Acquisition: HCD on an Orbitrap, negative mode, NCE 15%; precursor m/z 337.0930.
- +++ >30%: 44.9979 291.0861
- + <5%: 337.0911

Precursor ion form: [M+HCOO]-. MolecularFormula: C15H16O6. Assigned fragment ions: 291.0861 C15H15O6-; 44.9979 CHO2-. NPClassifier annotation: Shikimates and Phenylpropanoids; Coumarins; Isocoumarins. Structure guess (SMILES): COc1cc(O)c2c(c1)C1=CC(O)C(O)CC1(C)OC2=O. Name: Altenuene. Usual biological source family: Pleosporaceae.
